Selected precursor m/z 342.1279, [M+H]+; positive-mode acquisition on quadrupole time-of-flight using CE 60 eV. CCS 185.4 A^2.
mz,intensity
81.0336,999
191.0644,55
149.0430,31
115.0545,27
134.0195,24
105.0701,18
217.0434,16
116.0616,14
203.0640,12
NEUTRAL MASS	341.1198
FORMULA	C18H19N3O2S
SMILES	Cc1nc(NC(=O)CN(C)Cc2ccco2)sc1-c1ccccc1
